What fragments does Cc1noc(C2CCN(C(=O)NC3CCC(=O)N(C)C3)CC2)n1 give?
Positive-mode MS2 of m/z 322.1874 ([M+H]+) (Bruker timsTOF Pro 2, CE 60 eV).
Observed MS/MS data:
83.025 100 C3H3N2O+
84.082 59 C5H10N+
92.051 49 C6H6N+
94.066 41 C6H8N+
111.056 38 C5H7N2O+
67.055 35 C5H7+
110.060 35 C6H8NO+
82.067 34 C5H8N+
69.047 32 C3H5N2+
95.060 26 C5H7N2+
80.050 26 C5H6N+
82.030 25 C4H4NO+
151.088 24 C8H11N2O+
109.077 24 C6H9N2+
81.058 23 C5H7N+
123.091 20 C7H11N2+
Collision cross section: 167.9
